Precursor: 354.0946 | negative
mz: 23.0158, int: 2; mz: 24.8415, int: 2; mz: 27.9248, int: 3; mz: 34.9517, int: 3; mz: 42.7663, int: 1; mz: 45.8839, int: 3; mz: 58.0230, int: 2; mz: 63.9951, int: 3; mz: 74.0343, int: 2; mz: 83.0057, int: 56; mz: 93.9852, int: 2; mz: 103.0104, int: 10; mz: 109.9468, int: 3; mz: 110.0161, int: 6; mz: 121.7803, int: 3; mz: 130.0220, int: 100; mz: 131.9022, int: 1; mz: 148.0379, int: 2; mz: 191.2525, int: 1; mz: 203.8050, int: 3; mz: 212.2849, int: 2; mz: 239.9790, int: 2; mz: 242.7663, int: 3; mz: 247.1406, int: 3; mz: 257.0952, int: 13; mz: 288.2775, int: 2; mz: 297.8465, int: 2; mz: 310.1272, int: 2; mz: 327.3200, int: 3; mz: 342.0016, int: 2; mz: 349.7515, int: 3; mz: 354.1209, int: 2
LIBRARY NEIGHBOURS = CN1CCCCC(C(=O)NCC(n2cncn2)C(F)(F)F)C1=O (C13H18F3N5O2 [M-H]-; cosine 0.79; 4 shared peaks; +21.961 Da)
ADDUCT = [M+Cl]-
FORMULA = C12H16F3N5O2
PRECURSOR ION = C12H16ClF3N5O2-
FRAGMENTS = 130.0220 C4H2F2N3-; 110.0161 C4HFN3-
SMILES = C(C(=O)NCC(n1cncn1)C(F)(F)F)C1CCC(=O)N1C
INSTRUMENT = Bruker timsTOF Pro 2
COLLISION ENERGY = 60 eV
CCS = 243.0
